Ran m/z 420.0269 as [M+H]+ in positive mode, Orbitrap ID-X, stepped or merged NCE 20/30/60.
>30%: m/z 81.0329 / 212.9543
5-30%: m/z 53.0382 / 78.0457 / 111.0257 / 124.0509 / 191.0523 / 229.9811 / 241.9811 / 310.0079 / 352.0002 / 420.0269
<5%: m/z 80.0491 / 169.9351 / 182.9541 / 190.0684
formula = C19H18BrNO3S
smiles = COc1ccc(Br)c(C(=O)N(CCc2cccs2)Cc2ccoc2)c1
